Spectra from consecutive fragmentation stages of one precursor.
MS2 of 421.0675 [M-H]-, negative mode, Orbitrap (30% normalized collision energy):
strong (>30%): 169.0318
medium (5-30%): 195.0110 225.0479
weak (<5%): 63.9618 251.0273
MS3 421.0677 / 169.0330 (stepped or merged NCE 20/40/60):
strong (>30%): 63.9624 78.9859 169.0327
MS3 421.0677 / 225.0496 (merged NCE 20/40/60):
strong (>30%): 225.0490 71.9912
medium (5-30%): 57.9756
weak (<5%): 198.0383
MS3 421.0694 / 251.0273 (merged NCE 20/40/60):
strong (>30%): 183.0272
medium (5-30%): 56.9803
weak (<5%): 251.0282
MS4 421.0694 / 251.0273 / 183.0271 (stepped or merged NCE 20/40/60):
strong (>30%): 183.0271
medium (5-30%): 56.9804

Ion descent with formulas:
C22H17N2O3S2-, minus C14H8N2OS gives C8H9O2S-
C22H17N2O3S2-, minus C9H8O3S gives C13H9N2S-
C22H17N2O3S2-, minus C8H10O2S gives C14H7N2OS-
Q: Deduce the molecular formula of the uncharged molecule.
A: C22H18N2O3S2
Q: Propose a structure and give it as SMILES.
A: Cc1ccc(S(=O)(=O)CC(=O)Nc2nc(-c3ccc4ccccc4c3)cs2)cc1
